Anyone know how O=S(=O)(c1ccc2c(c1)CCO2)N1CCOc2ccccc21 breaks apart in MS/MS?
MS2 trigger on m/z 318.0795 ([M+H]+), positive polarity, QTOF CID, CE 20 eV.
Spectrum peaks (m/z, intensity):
- 30-100%: 134.060 [C8H8NO+]	135.069 [C8H9NO+]
- 5-30%: 93.033 [C6H5O+]	180.117
CCS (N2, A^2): 239.6
